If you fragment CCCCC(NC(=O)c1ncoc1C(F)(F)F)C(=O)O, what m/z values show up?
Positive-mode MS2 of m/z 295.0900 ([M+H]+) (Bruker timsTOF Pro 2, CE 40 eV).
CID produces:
strong (>30%): 163.996 [C5HF3NO2+]
medium (5-30%): 86.004 113.997 163.989
Collision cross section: 158.2
